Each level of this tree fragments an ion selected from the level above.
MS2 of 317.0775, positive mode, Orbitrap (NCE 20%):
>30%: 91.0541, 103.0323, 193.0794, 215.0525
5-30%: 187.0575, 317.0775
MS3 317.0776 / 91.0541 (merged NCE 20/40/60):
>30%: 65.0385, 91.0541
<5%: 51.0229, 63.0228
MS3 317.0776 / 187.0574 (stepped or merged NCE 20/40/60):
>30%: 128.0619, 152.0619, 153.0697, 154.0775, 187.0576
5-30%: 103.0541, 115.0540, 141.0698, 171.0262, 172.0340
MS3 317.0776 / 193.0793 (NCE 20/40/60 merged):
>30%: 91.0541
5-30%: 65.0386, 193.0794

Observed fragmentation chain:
C16H17N2OS2+, minus C9H10N2OS2 gives C7H7+
C16H17N2OS2+, minus C6H4OS gives C10H13N2S+
ADDUCT: [M+H]+
FORMULA: C16H16N2OS2
SMILES: O=C(Cc1cccs1)N1CCN=C1SCc1ccccc1
